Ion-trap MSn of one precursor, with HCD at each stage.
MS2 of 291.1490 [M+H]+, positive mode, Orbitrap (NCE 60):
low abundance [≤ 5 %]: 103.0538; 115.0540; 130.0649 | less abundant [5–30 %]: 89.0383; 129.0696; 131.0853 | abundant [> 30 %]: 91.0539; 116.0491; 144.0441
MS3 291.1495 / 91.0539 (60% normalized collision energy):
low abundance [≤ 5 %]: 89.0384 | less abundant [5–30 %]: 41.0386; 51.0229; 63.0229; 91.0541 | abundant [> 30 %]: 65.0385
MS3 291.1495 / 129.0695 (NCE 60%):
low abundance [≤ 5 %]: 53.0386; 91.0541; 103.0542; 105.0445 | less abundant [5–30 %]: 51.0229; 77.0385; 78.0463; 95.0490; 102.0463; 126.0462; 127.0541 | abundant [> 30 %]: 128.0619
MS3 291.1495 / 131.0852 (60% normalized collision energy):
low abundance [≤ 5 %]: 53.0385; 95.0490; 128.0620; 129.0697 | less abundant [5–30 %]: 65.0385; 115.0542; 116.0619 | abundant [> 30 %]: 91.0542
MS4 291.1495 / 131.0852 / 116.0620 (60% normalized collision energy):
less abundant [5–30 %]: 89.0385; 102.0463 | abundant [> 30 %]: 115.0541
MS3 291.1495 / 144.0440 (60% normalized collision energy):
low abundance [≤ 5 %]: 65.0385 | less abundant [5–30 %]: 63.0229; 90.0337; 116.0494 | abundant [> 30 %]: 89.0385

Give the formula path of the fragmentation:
C19H19N2O+, minus C12H12N2O gives C7H7+
C19H19N2O+, minus C9H10N2O gives C10H9+
C19H19N2O+, minus C9H8N2O gives C10H11+, minus CH3 gives C9H8+
C19H19N2O+, minus C10H13N gives C9H6NO+
FORMULA	C19H18N2O
SMILES	Cc1c(C#N)cccc1C(=O)N1CCC(c2ccccc2)C1
